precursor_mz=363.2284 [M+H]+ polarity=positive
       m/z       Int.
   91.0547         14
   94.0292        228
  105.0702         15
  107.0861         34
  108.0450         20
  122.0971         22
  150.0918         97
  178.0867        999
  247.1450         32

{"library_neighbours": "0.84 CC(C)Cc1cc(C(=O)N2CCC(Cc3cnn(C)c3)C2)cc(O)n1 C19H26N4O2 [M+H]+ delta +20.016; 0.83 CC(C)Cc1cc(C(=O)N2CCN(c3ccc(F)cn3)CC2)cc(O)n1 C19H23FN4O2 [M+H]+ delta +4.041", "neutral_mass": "362.2206", "formula": "C20H30N2O4", "fragments": "178.0867 C10H12NO2+, 150.0918 C9H12NO+, 94.0292 C5H4NO+", "smiles": "CC(C)Cc1cc(C(=O)N2CCCC2C2COCCC2(C)O)cc(O)n1", "instrument": "Bruker timsTOF Pro 2", "collision_energy": "40 eV", "ccs": "196.3"}
